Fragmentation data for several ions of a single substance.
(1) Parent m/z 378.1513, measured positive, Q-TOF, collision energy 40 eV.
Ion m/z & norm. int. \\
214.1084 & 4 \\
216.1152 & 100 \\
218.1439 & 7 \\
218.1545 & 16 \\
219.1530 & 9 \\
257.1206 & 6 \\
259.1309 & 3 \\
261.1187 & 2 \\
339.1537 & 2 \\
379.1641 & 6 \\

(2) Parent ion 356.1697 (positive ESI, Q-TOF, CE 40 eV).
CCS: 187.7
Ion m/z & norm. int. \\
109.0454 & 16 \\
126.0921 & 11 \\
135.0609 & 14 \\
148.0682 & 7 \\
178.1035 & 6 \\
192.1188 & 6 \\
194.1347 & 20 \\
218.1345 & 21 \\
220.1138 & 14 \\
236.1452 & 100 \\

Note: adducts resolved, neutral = 355.1621 from 378.1513 as [M+Na]+; 355.1624 from 356.1697 as [M+H]+.
Determine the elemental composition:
C18H26FNO3S
Formula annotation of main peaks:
from the [M+Na]+ precursor, 218.1545 C14H20NO+; 216.1152 C12H16FNNa+
Propose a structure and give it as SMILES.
CC(C)(C)S(=O)(=O)CC(=O)N1CCC(Cc2cccc(F)c2)CC1
What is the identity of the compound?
1-{4-[(3-fluorophenyl)methyl]piperidin-1-yl}-2-(2-methylpropane-2-sulfonyl)ethan-1-one
